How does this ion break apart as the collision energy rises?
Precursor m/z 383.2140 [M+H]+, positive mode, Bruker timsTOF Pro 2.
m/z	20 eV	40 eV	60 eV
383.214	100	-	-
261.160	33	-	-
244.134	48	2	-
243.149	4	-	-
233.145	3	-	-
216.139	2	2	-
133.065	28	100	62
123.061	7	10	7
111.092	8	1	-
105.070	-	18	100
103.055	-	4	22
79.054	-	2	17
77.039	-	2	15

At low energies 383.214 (C23H28FN2O2+) dominates the spectrum; 105.070 (C8H9+) does so at high energies.
- Elemental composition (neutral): C23H27FN2O2
- What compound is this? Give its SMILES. c1c(C)cc(C)cc1C(=O)N1CCCC(C(=O)NC(C)c2ccccc2F)C1
